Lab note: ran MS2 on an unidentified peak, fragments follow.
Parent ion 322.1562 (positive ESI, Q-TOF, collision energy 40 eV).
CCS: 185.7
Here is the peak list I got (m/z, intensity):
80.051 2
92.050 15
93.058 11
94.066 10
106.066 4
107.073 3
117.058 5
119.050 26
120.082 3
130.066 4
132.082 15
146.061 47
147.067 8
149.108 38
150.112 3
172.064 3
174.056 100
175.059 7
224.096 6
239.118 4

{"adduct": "[M+H]+", "formula": "C19H19N3O2", "smiles": "c1ccc(CN(C(=O)c2cc3ccc(OC)cc3[nH]2)C2CC2)cn1"}
